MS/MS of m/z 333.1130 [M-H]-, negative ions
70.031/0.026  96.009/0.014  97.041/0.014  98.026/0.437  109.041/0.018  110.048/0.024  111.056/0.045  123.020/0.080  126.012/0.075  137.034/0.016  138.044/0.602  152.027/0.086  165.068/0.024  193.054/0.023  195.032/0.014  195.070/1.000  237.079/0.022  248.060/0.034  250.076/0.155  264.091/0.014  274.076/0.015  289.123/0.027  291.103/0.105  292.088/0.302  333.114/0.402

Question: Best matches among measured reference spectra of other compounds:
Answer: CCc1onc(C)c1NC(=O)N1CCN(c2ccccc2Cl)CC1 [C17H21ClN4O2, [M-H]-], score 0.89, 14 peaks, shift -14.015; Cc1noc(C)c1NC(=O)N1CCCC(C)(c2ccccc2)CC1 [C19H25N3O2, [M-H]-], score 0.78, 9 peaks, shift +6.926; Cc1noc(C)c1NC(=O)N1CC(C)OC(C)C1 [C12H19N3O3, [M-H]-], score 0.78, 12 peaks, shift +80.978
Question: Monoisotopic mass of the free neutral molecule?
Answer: 334.1197
Question: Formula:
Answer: C16H19ClN4O2
Question: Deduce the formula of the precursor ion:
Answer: C16H18ClN4O2-
Question: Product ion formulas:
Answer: 292.088 C14H15ClN3O2-; 291.103 C14H16ClN4O-; 195.070 C10H12ClN2-
Question: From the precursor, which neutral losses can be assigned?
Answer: C2H3N (acetonitrile) to 292.088
Question: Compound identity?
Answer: 4-(3-chlorophenyl)-N-(3,5-dimethyl-1,2-oxazol-4-yl)piperazine-1-carboxamide
Question: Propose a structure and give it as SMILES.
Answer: Cc1noc(C)c1NC(=O)N1CCN(c2cccc(Cl)c2)CC1
Question: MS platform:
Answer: Bruker timsTOF Pro 2
Question: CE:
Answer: stepped 20/40/60 eV
Question: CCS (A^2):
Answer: 185.2
